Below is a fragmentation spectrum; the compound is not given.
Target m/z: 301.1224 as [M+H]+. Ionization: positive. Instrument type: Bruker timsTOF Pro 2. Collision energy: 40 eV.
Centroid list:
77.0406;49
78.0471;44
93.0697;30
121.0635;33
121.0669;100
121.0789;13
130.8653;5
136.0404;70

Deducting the [M+H]+ adduct from the precursor gives 301.1224 - 1.0073 = 300.1151 Da.
Taking C13H20N2O4S from the 43 candidates at 10 ppm (+2.5 ppm error, RDBE 5).
Fragment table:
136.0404 C7H6NO2+, loss of C6H15NO2S
121.0635 C8H9O+, loss of C5H12N2O3S
93.0697 C7H9+, loss of C6H12N2O4S
78.0471 C6H6+, loss of C7H15N2O4S
Identification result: 2-methanesulfonamido-2-methyl-N-(4,5,6,7-tetrahydro-1-benzofuran-4-yl)propanamide (C13H20N2O4S) with SMILES C(=O)(NC1CCCc2occc21)C(C)(C)NS(C)(=O)=O.
